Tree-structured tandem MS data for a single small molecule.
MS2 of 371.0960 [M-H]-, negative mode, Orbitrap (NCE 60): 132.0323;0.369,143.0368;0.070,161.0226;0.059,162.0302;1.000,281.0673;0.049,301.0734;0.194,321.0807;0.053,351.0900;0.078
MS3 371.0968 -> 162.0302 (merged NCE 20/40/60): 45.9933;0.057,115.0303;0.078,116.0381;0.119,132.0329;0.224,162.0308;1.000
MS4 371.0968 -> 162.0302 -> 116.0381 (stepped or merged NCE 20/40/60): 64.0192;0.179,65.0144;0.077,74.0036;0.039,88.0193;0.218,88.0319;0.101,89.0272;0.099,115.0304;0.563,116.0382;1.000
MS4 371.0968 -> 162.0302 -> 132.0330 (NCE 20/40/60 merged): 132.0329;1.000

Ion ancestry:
C15H14F3N4O4- -(C8H10F3NO2)-> C7H4N3O2- -(NO2)-> C7H4N2-
C15H14F3N4O4- -(C8H10F3NO2)-> C7H4N3O2- -(NO)-> C7H4N2O-
Formula	C15H15F3N4O4
Smiles	c1cc([N+](=O)[O-])cc2c(C(=O)N3CCC(C(F)(F)F)C(CO)C3)n[nH]c12
